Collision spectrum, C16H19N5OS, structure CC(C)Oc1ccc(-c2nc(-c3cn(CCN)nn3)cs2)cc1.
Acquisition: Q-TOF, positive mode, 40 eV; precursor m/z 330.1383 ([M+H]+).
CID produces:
Intense [>30%]: [190.0324 217.0435 108.0688 202.0326 [C11H8NOS+] 113.0172]
Moderate [5-30%]: [231.0587 98.0063 192.0482]
CCS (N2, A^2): 186.2
